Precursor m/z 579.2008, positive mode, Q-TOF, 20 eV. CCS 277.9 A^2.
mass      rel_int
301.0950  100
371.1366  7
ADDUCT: [2M+Na]+
FORMULA: C17H14N2O2
